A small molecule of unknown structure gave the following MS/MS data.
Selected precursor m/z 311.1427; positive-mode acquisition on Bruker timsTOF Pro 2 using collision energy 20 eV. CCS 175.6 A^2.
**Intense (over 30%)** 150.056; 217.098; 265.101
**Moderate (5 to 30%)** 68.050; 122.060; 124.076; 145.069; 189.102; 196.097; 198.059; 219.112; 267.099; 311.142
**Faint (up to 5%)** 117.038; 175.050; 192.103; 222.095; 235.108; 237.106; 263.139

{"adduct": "[M+H]+", "neutral_mass": "310.1351", "fragments": "265.101 C13H17N2O2S+, 217.098 C12H13N2O2+, 150.056 C8H8NO2+, 124.076 C7H10NO+, 68.050 C4H6N+", "neutral_losses": "C2H6O (ethanol) to 265.101", "formula": "C15H22N2O3S", "smiles": "CCOC1CC(NC(=O)c2onc3c2CCCC3)C1SC"}
